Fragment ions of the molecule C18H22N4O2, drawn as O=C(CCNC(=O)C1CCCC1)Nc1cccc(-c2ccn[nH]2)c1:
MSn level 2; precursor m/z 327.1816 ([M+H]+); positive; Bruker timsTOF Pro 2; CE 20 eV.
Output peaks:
Product m/z   abundance
     69.070           2
     97.065           9
     98.097           2
    126.092           6
    160.087          14
    168.103         100
    214.098           4
    231.125           3
    327.182           2
